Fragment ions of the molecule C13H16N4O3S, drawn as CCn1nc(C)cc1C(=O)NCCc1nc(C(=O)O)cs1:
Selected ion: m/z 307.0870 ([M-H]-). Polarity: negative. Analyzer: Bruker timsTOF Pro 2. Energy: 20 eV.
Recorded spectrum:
m/z=152.083 | abundance=14 | assignment=C7H10N3O-; m/z=176.083 | abundance=100; m/z=177.080 | abundance=8; m/z=178.097 | abundance=5 | assignment=C9H12N3O-;
m/z=205.111 | abundance=5; m/z=223.074 | abundance=8; m/z=263.096 | abundance=93 | assignment=C12H15N4OS-
CCS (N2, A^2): 194.2
